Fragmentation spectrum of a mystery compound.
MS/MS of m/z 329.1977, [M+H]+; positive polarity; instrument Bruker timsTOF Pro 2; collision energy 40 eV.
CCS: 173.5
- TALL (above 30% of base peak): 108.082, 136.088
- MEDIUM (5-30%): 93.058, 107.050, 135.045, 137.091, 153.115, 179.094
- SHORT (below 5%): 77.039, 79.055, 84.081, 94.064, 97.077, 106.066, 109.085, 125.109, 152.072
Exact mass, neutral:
328.1899
Assign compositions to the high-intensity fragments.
136.088 C7H10N3+, 135.045 C8H7O2+, 108.082 C7H10N+, 107.050 C7H7O+, 93.058 C6H7N+
The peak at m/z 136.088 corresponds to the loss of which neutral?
C11H15NO2
Which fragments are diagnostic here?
77.039 = phenyl
Which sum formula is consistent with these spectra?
C18H24N4O2
Determine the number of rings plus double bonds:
9
Which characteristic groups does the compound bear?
amide, benzene ring
Can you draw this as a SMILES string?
CC(C)Oc1ccccc1CC(=O)NC1CCc2nnn(C)c2C1
